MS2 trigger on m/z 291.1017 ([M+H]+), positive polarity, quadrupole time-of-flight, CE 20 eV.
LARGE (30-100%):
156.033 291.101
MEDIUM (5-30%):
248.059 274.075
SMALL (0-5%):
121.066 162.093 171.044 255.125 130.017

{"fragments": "274.075 C14H13ClN3O+, 248.059 C12H11ClN3O+, 156.033 C6H7ClN3+", "formula": "C14H15ClN4O", "rdbe": "9", "groups": "phenol; secondary amine; aniline nitrogen; benzene ring; piperazine; pyrimidine; aryl chloride", "name": "4-[4-(5-chloropyrimidin-4-yl)piperazin-2-yl]phenol", "smiles": "Oc1ccc(C2CN(c3ncncc3Cl)CCN2)cc1"}
